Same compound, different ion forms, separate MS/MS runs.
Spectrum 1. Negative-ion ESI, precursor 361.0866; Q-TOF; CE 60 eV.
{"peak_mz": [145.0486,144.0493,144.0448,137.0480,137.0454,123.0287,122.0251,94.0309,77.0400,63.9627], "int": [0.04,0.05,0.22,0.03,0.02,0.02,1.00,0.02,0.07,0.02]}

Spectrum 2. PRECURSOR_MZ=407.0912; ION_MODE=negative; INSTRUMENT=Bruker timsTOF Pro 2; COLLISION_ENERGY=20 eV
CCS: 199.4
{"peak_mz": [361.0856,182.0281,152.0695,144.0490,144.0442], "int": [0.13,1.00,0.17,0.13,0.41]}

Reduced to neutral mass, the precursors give 362.0939 from 361.0866 as [M-H]-, 362.0930 from 407.0912 as [M+HCOO]-.
formula: C17H18N2O5S
fragments: from the [M-H]- precursor, 144.0448 C9H6NO-; 137.0480 C7H7NO2-; 77.0400 C6H5-
smiles: O(C)c1ccc(NC(=O)NC2CS(=O)(=O)c3ccccc32)cc1OC
